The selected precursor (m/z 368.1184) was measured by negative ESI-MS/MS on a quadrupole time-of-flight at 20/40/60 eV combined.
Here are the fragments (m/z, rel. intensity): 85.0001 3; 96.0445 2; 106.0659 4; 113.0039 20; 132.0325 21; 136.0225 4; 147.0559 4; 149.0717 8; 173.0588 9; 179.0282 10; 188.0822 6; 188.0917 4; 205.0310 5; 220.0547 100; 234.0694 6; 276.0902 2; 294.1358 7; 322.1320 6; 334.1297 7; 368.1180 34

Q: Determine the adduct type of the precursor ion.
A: [M-H]-
Q: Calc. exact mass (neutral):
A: 369.1259
Q: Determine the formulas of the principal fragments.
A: 234.0694 C11H12N3OS-, 220.0547 C10H10N3OS-, 188.0822 C10H10N3O-, 179.0282 C8H7N2OS-, 149.0717 C8H9N2O-, 147.0559 C8H7N2O-
Q: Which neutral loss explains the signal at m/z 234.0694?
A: C7H6N2O
Q: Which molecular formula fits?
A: C18H19N5O2S
Q: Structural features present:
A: amide; methoxy; thioether; benzene ring; pyridine
Q: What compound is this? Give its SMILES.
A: COc1ccc(-n2c(C)nnc2SCC(=O)NCc2cccnc2)cc1
